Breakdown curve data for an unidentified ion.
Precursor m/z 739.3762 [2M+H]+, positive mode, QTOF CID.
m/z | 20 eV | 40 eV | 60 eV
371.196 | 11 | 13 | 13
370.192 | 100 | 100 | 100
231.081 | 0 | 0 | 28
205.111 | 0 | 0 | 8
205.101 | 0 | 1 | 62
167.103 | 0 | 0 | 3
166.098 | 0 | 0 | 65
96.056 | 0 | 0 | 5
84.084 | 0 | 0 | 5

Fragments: 205.101 C8H17N2O2S+; 166.098 C8H12N3O+
Formula: C16H27N5O3S
Smiles: C(=O)(Nc1cn(C)nc1C(C)C)N1CCCC(N2CCCS2(=O)=O)C1
